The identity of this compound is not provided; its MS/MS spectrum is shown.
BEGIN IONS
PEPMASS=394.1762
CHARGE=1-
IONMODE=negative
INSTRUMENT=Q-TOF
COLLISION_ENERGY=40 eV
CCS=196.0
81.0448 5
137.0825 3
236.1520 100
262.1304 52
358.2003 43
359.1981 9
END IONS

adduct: [M+Cl]-
formula: C17H25N7O2
groups: amide; imidazole; pyrimidine
smiles: Cc1cncn1CC(=O)NC1CCOCC1Nc1cc(N(C)C)ncn1
